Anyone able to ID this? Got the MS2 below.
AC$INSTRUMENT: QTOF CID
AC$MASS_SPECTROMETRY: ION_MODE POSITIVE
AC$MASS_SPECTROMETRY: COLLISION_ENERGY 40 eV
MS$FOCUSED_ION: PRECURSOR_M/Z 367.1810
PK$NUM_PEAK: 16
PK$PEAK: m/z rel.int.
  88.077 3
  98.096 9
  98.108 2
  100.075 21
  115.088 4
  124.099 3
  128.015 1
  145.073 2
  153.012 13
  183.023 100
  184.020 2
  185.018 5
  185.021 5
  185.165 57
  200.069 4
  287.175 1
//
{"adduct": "[M+H]+", "neutral_mass": "366.1726", "precursor_ion": "C17H27N4O3S+", "fragments": "185.165 C10H21N2O+, 153.012 C6H5N2OS+, 100.075 C5H10NO+", "diagnostic_ions": "100.075 = methylene-morpholinium", "formula": "C17H26N4O3S", "rdbe": "7", "groups": "tertiary amine, urea, piperidine, morpholine, thiazole", "smiles": "O=C(Nc1nc2c(s1)COCC2)N1CCCC(CN2CCOCC2)C1"}
